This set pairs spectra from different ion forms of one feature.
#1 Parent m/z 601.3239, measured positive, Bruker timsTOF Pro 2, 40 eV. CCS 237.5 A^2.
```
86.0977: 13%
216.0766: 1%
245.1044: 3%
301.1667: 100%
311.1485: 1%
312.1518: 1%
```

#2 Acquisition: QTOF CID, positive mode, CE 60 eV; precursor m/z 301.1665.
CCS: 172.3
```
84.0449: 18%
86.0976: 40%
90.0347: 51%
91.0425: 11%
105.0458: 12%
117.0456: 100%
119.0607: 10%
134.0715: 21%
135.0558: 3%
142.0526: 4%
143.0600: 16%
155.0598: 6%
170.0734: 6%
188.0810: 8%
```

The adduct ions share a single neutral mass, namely 300.1583 from 601.3239 as [2M+H]+, 300.1592 from 301.1665 as [M+H]+.
formula	C16H20N4O2
fragments	from the [2M+H]+ precursor, 301.1667 C16H21N4O2+; 86.0977 C5H12N+
smiles	CC(C)CN1CC(C(=O)NCc2cncc(C#N)c2)CC1=O
